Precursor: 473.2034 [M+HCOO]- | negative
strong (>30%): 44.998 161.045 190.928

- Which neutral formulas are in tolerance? C21H32O9 (+1.3 ppm), C18H33FO10 (-1.4 ppm), C15H34ClN6O4P (-3.7 ppm); 64 CHNOPSFCl formulas within 5 ppm
- What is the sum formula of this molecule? C21H32O9
- Assign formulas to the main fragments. 161.045 C6H9O5-, 44.998 CHO2-
- Superclass/class: Prenol lipids / Terpene glycosides
- Structural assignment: O=C1OC2C(C(O)CC(C)(C=C)C2C(C)=COC2OC(CO)C(O)C(O)C2O)C1C
- Which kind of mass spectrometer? Orbitrap ID-X
- Which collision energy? NCE 20
